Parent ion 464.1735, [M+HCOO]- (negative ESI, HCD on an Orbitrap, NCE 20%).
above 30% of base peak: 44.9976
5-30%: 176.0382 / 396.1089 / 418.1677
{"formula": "C23H22FN5O2", "precursor_ion": "C24H23FN5O4-", "fragments": "418.1677 C23H21FN5O2-", "groups": "amide, benzene ring, imidazole, pyrazole, aryl fluoride", "smiles": "O=C(NCCCn1ccnc1)c1nn(-c2ccc(F)cc2)cc1OCc1ccccc1"}
